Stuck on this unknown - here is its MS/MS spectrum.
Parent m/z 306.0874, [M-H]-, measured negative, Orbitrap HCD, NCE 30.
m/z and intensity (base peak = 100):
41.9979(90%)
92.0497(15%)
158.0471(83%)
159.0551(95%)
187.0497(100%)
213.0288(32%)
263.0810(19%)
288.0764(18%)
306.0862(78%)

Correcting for [M-H]-, the parent compound comes out at 306.0874 + 1.0073 = 307.0947 Da.
23 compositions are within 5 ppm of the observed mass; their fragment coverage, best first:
C17H13N3O3 -3.3 ppm, 100%
C8H15FN7O3P -3.7 ppm, 100%
C12H14ClN7O -0.5 ppm, 92%
Parsimony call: C17H13N3O3 (-3.3 ppm, RDBE 13) beats C8H15FN7O3P, which covers the fragments equally but needs more heteroatom kinds.
MS2 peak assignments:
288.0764 C17H10N3O2-, loss of water (H2O)
263.0810 C16H11N2O2-, loss of isocyanic acid (CHNO)
213.0288 C11H5N2O3-, loss of C6H7N
187.0497 C10H7N2O2-, loss of C7H5NO
159.0551 C9H7N2O-, loss of C8H5NO2
158.0471 C9H6N2O-, loss of C8H6NO2
92.0497 C6H6N-, loss of C11H6N2O3
41.9979 CNO-, loss of C16H12N2O2; cyanate
Rough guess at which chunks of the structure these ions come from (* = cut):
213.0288 *C(=O)c1cc2cc3c(cc2nc1N)OCO3
187.0497 *c1cc2cc3c(cc2nc1N)OCO3
92.0497 *Nc1ccccc1
Formula C17H13N3O3 - structure Nc1nc2cc3c(cc2cc1C(=O)Nc1ccccc1)OCO3.
